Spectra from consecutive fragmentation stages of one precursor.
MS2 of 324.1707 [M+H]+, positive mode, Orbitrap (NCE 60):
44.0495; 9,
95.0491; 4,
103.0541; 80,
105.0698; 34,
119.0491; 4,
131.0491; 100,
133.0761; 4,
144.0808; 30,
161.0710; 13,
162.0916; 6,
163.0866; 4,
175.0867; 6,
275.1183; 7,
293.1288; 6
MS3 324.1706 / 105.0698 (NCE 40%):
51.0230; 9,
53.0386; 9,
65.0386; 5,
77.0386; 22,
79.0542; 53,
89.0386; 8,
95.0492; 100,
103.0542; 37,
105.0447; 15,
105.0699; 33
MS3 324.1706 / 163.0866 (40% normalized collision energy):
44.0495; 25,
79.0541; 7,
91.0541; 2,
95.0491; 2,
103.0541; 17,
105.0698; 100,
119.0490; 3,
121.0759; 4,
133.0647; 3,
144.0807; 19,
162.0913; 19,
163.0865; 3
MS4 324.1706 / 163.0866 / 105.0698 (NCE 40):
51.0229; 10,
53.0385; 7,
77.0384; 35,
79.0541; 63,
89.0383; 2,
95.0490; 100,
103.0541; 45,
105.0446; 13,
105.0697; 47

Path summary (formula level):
C19H22N3O2+, minus C11H13N3O2 gives C8H9+
C19H22N3O2+, minus C10H11NO gives C9H11N2O+, minus CH2N2O gives C8H9+
Formula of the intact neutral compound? C19H21N3O2. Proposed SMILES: CNCCc1ccccc1C(=O)Nc1ccc2c(c1)CCC(=O)N2.
